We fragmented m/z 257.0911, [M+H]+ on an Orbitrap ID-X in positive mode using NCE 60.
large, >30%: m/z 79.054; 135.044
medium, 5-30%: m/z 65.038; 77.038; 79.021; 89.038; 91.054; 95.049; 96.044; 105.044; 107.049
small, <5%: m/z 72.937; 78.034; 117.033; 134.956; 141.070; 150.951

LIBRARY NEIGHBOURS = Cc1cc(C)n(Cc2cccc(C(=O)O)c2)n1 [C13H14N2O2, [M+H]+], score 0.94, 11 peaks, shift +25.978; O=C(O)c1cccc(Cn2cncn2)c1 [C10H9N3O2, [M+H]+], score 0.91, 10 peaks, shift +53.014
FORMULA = C14H12N2O3
FRAGMENTS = 135.044 C8H7O2+, 107.049 C7H7O+, 79.054 C6H7+
DIAGNOSTIC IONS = 91.054 = benzyl/tropylium; 77.038 = phenyl
SMILES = O=C(O)c1cccc(CNC(=O)c2ccccn2)c1
